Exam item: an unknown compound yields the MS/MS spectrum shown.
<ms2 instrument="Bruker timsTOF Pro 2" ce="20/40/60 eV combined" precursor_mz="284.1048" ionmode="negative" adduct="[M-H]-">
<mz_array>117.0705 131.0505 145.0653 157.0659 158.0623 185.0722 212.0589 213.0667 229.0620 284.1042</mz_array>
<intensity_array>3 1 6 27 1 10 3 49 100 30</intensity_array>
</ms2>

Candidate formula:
C15H15N3O3
Give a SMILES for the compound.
CCc1nonc1NC(=O)c1oc2ccc(C)cc2c1C
